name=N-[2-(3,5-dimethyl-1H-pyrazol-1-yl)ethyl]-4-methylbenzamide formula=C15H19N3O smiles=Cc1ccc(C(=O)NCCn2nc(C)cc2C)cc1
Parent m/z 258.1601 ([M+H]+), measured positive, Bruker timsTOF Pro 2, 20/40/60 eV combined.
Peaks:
s, > 30 % at m/z 162.0922 [C10H12NO+], 119.0497 [C8H7O+], 91.0545 [C7H7+].
m, 5–30 % at m/z 258.1606 [C15H20N3O+].
w, ≤ 5 % at m/z 123.0921 [C7H11N2+], 65.0390.
Collision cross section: 161.7
